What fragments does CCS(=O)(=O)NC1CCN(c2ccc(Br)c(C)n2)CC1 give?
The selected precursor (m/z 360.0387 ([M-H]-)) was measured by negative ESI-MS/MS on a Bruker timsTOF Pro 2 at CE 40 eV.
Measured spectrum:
strong (>30%): 78.919 [Br-] 108.012 [C2H6NO2S-] 115.009 [C4H5NOS-] 116.018 [C4H6NOS-] 134.029 [C4H8NO2S-] 188.119 [C11H14N3-] 332.010 [C11H15BrN3O2S-] 360.040 [C13H19BrN3O2S-]
